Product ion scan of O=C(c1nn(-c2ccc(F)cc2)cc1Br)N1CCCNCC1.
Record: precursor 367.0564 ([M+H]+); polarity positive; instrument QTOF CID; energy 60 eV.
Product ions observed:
LOW ABUNDANCE (0-5%): 132.0252,122.0412. LESS ABUNDANT (5-30%): 95.0299,133.0332,159.0361,265.9734,211.9517,187.0546. ABUNDANT (30-100%): 160.0443,266.9571.
Ion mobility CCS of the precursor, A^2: 178.5
